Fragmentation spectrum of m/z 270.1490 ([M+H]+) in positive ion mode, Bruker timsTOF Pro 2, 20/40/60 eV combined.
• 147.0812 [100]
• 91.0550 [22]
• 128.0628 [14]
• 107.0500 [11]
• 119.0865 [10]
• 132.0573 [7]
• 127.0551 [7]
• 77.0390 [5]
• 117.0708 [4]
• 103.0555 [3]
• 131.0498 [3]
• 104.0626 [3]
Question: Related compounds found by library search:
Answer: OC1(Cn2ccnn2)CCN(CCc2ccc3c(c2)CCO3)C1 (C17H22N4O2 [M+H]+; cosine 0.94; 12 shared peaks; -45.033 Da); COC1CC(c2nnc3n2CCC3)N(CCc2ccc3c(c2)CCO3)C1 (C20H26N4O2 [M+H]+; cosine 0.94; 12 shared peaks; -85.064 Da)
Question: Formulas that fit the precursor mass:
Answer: C17H19NO2 (+0.5 ppm), C14H20FNO3 (-3.7 ppm), C7H20FN7OS (-6.3 ppm), C10H16FN7O (+6.3 ppm); 19 CHNOPSFCl formulas within 10 ppm
Question: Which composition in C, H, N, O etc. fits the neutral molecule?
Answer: C17H19NO2
Question: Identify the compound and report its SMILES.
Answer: OCc1cccc(NCCc2ccc3c(c2)CCO3)c1
